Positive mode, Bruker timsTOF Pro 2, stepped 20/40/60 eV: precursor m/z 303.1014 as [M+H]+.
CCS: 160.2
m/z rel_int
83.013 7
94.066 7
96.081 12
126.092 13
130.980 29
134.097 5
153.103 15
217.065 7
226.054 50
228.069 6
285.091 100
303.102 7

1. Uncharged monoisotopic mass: 302.0936
2. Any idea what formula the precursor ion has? C12H19N2O5S+
3. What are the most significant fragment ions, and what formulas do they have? 285.091 C12H17N2O4S+; 226.054 C10H12NO3S+; 153.103 C8H13N2O+; 130.980 C4H3O3S+; 126.092 C7H12NO+
4. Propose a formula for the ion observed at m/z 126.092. C7H12NO+
5. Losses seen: H2O (water) to 285.091
6. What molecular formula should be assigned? C12H18N2O5S
7. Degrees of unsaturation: 5
8. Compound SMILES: CNC(=O)CC1(O)CCCN(S(=O)(=O)c2ccco2)C1
